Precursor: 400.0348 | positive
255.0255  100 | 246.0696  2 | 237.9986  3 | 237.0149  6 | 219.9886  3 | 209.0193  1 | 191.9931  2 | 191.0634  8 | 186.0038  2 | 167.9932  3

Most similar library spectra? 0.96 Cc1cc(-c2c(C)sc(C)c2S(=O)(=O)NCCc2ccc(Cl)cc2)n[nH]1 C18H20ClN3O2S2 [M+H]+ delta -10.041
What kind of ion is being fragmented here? [M+H]+
Formulas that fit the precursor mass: C16H15ClFN3O2S2 (-0.8 ppm), C15H11ClFN3O7 (+1.4 ppm), C12H18Cl2F3NO4S (-2.6 ppm), C14H20ClFNO3PS2 (-4.9 ppm); 112 CHNOPSFCl formulas within 5 ppm
MolecularFormula: C16H15ClFN3O2S2
Determine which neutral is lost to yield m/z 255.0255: C6H5ClFN
Identify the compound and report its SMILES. Cc1cc(-c2c(C)sc(C)c2S(=O)(=O)Nc2ccc(F)c(Cl)c2)n[nH]1
Instrument: Orbitrap ID-X
Energy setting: 30% (normalized)
